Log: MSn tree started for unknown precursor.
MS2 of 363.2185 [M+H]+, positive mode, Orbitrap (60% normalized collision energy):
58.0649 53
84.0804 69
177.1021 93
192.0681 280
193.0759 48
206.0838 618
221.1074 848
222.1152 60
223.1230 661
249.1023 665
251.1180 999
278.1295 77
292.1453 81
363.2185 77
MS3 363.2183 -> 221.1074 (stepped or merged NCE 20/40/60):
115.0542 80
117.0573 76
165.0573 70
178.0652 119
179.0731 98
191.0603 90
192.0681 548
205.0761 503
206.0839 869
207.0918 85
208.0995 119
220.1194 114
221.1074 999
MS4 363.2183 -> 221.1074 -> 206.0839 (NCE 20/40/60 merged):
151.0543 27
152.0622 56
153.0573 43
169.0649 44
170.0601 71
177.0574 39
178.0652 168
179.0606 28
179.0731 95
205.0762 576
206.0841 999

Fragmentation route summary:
C22H27N4O+ -(C7H14N2O)-> C15H13N2+ -(CH3)-> C14H10N2+
Formula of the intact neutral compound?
C22H26N4O
Output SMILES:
CCc1ccc(-c2cn3cc(C(=O)N4CCCN(C)CC4)ccc3n2)cc1
Compound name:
1-[2-(4-ETHYLPHENYL)IMIDAZO[1,2-A]PYRIDINE-6-CARBONYL]-4-METHYL-1,4-DIAZEPANE
